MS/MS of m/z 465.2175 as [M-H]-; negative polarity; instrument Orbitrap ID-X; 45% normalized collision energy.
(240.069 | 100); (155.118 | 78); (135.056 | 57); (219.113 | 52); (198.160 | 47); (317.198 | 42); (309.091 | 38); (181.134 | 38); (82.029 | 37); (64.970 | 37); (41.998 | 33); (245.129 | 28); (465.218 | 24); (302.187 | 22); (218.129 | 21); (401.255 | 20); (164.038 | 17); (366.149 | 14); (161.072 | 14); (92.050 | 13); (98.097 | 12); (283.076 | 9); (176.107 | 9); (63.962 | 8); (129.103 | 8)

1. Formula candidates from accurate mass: C20H36F2N4O2S2 (0.0 ppm), C22H34N4O5S (-0.5 ppm), C30H30N2O3 (-1.9 ppm); 91 CHNOPSFCl formulas within 5 ppm
2. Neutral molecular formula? C22H34N4O5S
3. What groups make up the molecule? amide, tertiary amine, sulfonamide, benzene ring, piperazine
4. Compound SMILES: CCC(C)NC(=O)CN1CCN(C(=O)c2ccc(S(=O)(=O)NCC3CCCO3)cc2)CC1
